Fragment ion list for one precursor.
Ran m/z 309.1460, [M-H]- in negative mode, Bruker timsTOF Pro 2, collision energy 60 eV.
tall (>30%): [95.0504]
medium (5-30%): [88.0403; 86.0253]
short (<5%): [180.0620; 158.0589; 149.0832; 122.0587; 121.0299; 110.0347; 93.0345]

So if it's [M-H]-, the molecule itself is 309.1460 + 1.0073 = 310.1533 Da.
Elemental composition C15H22N2O5 (+1.3 ppm, RDBE 6), picked from 30 formulas within 10 ppm.
Diagnostic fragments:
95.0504 C6H7O-, loss of C9H14N2O4
93.0345 C6H5O-, loss of C9H16N2O4
88.0403 C3H6NO2-, loss of C12H15NO3
86.0253 C3H4NO2-, loss of C12H17NO3
Annotation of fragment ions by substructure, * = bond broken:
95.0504 *c1cc(C)c(C)o1
93.0345 *c1cc(C)c(C)o1
88.0403 *N(C)CC(=O)O
86.0253 *N(C)CC(=O)O
The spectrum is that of 2-({[4-(4,5-dimethylfuran-2-carbonyl)morpholin-2-yl]methyl}(methyl)amino)acetic acid, C15H22N2O5, SMILES Cc1cc(C(=O)N2CCOC(CN(C)CC(=O)O)C2)oc1C.
